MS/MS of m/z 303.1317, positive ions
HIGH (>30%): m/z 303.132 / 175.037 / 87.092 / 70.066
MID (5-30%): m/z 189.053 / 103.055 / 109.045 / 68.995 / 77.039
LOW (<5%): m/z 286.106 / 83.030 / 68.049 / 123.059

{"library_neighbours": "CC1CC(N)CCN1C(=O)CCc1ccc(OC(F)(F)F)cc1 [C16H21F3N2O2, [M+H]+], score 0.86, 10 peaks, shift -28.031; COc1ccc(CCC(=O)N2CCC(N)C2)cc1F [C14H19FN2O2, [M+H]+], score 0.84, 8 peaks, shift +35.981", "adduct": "[M+H]+", "formula": "C14H17F3N2O2", "diagnostic_ions": "77.039 = phenyl; 70.066 = pyrrolinium (proline/pyrrolidine immonium)", "smiles": "NC1CCN(C(=O)CCc2ccc(OC(F)(F)F)cc2)C1", "instrument": "Bruker timsTOF Pro 2", "collision_energy": "20/40/60 eV combined", "ccs": "164.2"}
